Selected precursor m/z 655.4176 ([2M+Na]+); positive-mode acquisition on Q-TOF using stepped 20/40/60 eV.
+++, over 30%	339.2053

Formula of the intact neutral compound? C19H28N2O2. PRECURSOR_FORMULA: C38H56N4NaO4+. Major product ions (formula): 339.2053 C19H28N2NaO2+. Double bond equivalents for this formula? 7.
